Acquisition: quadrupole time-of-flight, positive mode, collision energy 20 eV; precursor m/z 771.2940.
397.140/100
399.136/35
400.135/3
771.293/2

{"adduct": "[2M+Na]+", "neutral_mass": "374.1510", "formula": "C19H23ClN4O2", "fragments": "397.140 C19H23ClN4NaO2+"}
